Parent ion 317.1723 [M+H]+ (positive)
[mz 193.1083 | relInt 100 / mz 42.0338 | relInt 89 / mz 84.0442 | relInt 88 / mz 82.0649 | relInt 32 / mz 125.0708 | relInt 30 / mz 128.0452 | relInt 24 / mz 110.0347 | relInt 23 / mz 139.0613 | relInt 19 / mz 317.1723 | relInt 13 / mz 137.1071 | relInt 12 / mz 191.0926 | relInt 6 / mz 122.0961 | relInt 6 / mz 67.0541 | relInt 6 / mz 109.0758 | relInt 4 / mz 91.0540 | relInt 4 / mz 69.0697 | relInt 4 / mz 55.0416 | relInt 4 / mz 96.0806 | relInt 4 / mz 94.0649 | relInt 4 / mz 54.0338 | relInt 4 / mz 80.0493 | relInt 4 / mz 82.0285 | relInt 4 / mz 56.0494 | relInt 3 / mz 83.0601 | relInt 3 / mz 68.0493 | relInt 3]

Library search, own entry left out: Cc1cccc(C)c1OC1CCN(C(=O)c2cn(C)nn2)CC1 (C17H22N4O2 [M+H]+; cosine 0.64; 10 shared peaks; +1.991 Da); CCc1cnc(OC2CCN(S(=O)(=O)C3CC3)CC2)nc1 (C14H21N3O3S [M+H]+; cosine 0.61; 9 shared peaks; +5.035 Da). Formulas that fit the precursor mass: C17H23F3O2 (0.0 ppm), C15H20N6O2 (+0.8 ppm), C10H21ClN10 (+3.5 ppm), C14H24F4O3 (-3.6 ppm), C10H20F4N6O (+4.9 ppm); 15 CHNOPSFCl formulas within 5 ppm. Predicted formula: C15H20N6O2. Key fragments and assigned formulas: 193.1083 C9H13N4O+, 84.0442 C4H6NO+, 42.0338 C2H4N+. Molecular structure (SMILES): CCc1cnc(OC2CCN(C(=O)c3cn(C)nn3)CC2)nc1. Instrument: Orbitrap ID-X, MSn scans merged into one pseudo-MS2. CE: merged NCE 15/20/40/60.
